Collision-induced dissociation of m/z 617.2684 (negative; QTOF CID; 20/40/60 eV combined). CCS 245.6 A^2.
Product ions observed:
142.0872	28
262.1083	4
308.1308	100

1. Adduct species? [2M-H]-
2. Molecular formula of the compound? C16H20FNO4
3. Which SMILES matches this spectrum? COc1ccc(CC(=O)NC2CCC(C(=O)O)CC2)cc1F
4. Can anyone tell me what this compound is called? 4-[2-(3-fluoro-4-methoxyphenyl)acetamido]cyclohexane-1-carboxylic acid
